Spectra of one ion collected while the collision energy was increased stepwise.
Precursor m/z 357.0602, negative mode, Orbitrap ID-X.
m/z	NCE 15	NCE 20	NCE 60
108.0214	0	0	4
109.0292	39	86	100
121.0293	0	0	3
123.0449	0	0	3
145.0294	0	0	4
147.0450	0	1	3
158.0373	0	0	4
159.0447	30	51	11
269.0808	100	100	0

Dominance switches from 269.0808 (C16H13O4-) to 109.0292 (C6H5O2-) across the collision energy range.
Ion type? [M-H]-
Dominant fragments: 269.0808 C16H13O4-, 159.0447 C10H7O2-, 109.0292 C6H5O2-
So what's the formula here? C18H14O8
Identify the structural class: Stilbenes
Annotation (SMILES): O=C(O)C=Cc1ccc(O)c(O)c1C(=Cc1ccc(O)c(O)c1)C(=O)O
